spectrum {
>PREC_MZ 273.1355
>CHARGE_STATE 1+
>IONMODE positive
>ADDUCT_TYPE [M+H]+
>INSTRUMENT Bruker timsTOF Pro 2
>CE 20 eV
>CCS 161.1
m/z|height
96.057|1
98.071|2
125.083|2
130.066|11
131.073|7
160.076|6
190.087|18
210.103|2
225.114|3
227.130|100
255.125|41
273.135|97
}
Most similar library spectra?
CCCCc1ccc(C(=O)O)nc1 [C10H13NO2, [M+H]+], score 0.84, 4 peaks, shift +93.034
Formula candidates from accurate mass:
C6H18ClFN8O (+2.2 ppm), C14H16N4O2 (+3.3 ppm), C13H21ClN2O2 (-3.4 ppm); 19 CHNOPSFCl formulas within 10 ppm
What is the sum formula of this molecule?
C14H16N4O2
MS2 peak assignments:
255.125 C14H15N4O+; 227.130 C13H15N4+; 225.114 C13H13N4+; 190.087 C11H12NO2+; 160.076 C10H10NO+; 131.073 C9H9N+; 130.066 C9H8N+
Please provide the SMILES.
c1cccc2c1C(C(=O)O)CN(Cc1nc(C)n[nH]1)C2
